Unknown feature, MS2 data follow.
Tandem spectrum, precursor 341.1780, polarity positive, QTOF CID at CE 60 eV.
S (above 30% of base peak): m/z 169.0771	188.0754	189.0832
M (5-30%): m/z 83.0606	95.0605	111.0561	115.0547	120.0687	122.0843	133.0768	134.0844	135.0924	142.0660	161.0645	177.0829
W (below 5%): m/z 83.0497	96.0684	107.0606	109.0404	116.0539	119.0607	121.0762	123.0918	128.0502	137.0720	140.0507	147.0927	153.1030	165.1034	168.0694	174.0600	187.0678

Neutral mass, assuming [M+H]+: 341.1780 - 1.0073 = 340.1707 Da.
There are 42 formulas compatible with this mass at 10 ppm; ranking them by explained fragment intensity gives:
C19H21FN4O +2.3 ppm, 99%
C12H18F2N10 +6.8 ppm, 94%
C9H19F3N10O +3.5 ppm, 91%
C12H18F2N10 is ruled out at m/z 111.0561, a fragment that C19H21FN4O explains as C5H7N2O+.
Result: C19H21FN4O explains the most MS/MS signal at +2.3 ppm, RDBE 11.
Top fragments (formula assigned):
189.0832 C11H10FN2+, loss of C8H12N2O
188.0754 C11H9FN2+, loss of C8H13N2O
161.0645 C10H8FN+, loss of C9H14N3O
134.0844 C8H10N2+, loss of C11H12FN2O
122.0843 C7H10N2+, loss of C12H12FN2O
Fragmentation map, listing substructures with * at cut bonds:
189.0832 *CNc1cc(C)nc2c(F)cccc12
188.0754 *CNc1cc(C)nc2c(F)cccc12
161.0645 *c1cc(C)nc2c(F)cccc12
Final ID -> Cc1cc(NCC2CCOC2c2nccn2C)c2cccc(F)c2n1 | C19H21FN4O
